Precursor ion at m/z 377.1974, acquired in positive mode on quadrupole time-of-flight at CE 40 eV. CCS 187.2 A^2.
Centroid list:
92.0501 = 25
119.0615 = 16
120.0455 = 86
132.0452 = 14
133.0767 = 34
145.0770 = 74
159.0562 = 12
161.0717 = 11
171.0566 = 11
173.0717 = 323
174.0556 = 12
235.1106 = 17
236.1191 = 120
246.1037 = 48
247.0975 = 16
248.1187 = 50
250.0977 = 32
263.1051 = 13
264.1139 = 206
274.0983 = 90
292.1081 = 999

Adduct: [M+H]+
Formula: C22H24N4O2
Precursor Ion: C22H25N4O2+
Fragments: 292.1081 C17H14N3O2+, 264.1139 C16H14N3O+, 173.0717 C10H9N2O+
Groups: amide; aniline nitrogen; benzene ring; pyridine; piperidine; pyrimidine
Name: 9-methyl-2-({[2-(piperidine-1-carbonyl)phenyl]amino}methyl)-4H-pyrido[1,2-a]pyrimidin-4-one
Smiles: Cc1cccn2c(=O)cc(CNc3ccccc3C(=O)N3CCCCC3)nc12
